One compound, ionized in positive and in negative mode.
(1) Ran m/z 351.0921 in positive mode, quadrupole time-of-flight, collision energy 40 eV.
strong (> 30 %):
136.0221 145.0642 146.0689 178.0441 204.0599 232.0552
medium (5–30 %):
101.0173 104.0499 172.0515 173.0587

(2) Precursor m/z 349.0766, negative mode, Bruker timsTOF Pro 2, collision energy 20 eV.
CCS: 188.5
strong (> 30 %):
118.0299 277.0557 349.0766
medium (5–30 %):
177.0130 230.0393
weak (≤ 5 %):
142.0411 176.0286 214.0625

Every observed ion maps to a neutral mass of 350.0848 from 351.0921 as [M+H]+, 350.0839 from 349.0766 as [M-H]-.
Question: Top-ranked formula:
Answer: C18H14N4O2S
Question: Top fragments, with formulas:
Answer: from the [M+H]+ precursor, 232.0552 C11H10N3OS+, 204.0599 C10H10N3S+, 178.0441 C8H8N3S+, 104.0499 C7H6N+
Question: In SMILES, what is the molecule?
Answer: O=C(Nc1nc(-c2ccccc2)ns1)C(C)Oc1ccc(C#N)cc1
